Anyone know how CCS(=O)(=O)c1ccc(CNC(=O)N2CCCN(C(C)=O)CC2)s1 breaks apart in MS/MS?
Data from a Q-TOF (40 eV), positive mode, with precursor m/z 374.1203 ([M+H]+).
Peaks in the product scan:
77.006 10 C2H5OS+
100.076 24 C5H10NO+
101.108 28 C5H13N2+
113.006 76
127.087 100 C6H11N2O+
143.118 17 C7H15N2O+
169.098 8 C8H13N2O2+
189.004 16 C7H9O2S2+
